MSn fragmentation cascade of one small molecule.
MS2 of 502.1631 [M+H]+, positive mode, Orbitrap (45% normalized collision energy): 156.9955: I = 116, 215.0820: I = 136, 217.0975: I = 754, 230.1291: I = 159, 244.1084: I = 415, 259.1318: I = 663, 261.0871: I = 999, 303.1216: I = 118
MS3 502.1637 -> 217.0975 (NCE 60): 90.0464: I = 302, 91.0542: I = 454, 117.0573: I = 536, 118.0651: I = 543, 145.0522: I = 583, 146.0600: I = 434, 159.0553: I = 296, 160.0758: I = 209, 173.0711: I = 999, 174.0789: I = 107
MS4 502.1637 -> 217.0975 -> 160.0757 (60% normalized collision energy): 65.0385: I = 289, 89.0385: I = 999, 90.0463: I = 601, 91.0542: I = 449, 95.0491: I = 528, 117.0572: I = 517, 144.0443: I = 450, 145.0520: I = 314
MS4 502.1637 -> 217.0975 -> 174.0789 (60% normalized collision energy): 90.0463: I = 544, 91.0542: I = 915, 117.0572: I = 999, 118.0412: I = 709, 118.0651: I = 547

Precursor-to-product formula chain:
C24H28N3O7S+ -(C12H15NO5S)-> C12H13N2O2+ -(C2H3NO)-> C10H10NO+
C24H28N3O7S+ -(C12H15NO5S)-> C12H13N2O2+ -(C2H3O)-> C10H10N2O+
Anyone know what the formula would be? C24H27N3O7S
Structure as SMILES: CC(C)Oc1ccc(S(=O)(=O)N2CCN(c3ccc(-c4ncco4)c(OCC(=O)O)c3)CC2)cc1
Name: Asapiprant
